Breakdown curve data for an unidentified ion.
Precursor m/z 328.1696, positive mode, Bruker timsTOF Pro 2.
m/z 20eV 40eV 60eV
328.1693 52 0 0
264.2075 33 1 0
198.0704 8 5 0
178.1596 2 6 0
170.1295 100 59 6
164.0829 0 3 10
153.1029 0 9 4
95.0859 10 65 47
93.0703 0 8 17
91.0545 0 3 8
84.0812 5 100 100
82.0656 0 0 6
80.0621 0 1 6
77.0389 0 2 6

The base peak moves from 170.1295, C8H16N3O+, at the lowest energy to 84.0812, C5H10N+, at the highest.
ADDUCT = [M+H]+
FRAGMENTS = 170.1295 C8H16N3O+, 95.0859 C7H11+, 93.0703 C7H9+, 84.0812 C5H10N+
FORMULA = C15H25N3O3S
SMILES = C1CNC(=O)N1C1CCCN(S(=O)(=O)C2CC3CCCC32)C1
NAME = 1-(1-{bicyclo[3.2.0]heptane-6-sulfonyl}piperidin-3-yl)imidazolidin-2-one
